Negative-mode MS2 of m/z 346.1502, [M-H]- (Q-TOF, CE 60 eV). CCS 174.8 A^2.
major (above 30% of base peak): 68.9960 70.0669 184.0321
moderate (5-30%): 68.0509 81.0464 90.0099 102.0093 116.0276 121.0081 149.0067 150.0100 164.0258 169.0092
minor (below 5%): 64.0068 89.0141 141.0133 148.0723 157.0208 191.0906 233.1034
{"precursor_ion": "C14H19F3N5O2-", "formula": "C14H20F3N5O2", "rdbe": "6", "smiles": "CC(=O)N1CCCN(C(=O)NC(c2cnn(C)c2)C(F)(F)F)CC1"}
